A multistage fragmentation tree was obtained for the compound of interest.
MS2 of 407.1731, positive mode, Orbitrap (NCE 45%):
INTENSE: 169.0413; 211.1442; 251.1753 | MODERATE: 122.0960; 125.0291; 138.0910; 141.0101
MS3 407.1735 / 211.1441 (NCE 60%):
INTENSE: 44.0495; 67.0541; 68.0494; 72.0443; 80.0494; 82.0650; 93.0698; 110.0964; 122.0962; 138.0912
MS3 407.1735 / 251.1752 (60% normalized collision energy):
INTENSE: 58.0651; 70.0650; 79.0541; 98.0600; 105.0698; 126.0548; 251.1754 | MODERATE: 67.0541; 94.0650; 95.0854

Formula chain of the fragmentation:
C21H28ClN2O4+, minus C10H9ClO2 gives C11H19N2O2+
C21H28ClN2O4+, minus C7H5ClO2 gives C14H23N2O2+
Adduct	[M+H]+
Formula	C21H27ClN2O4
Smiles	CN1CC2(CC3CCC(C2)N3C(=O)C(C)(C)Oc2ccc(Cl)cc2)OCC1=O
